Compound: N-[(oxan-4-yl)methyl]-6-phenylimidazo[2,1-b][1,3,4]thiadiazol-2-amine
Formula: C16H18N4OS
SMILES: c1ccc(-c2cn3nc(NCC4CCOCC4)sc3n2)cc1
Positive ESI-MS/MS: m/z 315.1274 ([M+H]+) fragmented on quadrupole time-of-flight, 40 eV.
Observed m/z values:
m=99.0815 h=3 <C6H11O+>; m=117.0583 h=100; m=121.0113 h=5; m=148.0224 h=59; m=175.0330 h=60;
m=176.0404 h=30; m=217.0549 h=10 <C10H9N4S+>; m=229.0546 h=4 <C11H9N4S+>; m=315.1279 h=19 <C16H19N4OS+>
CCS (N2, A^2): 181.8
